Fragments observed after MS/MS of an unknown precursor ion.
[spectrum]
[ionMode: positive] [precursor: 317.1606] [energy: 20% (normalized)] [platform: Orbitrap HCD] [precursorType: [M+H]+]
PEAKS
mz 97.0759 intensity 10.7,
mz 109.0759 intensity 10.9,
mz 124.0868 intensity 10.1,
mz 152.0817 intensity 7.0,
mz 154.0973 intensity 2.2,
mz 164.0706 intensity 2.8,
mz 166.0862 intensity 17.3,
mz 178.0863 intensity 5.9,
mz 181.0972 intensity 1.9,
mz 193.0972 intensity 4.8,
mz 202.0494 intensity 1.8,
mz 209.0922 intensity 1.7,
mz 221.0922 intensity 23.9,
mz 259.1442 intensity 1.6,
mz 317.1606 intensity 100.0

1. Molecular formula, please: C16H20N4O3
2. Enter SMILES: COc1ccc(C=NNC(=O)Cn2nc(C)cc2C)c(OC)c1
